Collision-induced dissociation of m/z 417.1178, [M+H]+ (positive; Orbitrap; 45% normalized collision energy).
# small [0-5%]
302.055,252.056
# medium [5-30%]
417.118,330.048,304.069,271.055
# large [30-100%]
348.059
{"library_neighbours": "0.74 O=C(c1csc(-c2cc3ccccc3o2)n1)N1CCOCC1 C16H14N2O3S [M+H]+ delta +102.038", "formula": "C20H15F3N4O3", "fragments": "348.059 C16H9F3N3O3+; 330.048 C16H7F3N3O2+; 304.069 C15H9F3N3O+", "class": "Naphthyridines", "groups": "carboxylic acid; primary amine; benzene ring; pyridine; piperidine; pyrrolidine; aryl fluoride", "smiles": "NC1C2CN(c3nc4c(cc3F)c(=O)c(C(=O)O)cn4-c3ccc(F)cc3F)CC12", "name": "Trovafloxacin"}
